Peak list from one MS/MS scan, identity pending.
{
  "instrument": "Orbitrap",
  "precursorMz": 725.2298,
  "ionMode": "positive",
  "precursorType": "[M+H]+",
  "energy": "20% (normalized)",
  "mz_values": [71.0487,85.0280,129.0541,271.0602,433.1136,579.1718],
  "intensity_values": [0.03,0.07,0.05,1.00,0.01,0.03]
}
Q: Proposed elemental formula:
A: C33H40O18
Q: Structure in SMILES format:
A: CC1OC(OCC2OC(Oc3cc(O)c4c(=O)cc(-c5ccc(O)cc5)oc4c3)C(OC3OC(C)C(O)C(O)C3O)C(O)C2O)C(O)C(O)C1O
Q: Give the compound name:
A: Ligustroflavone
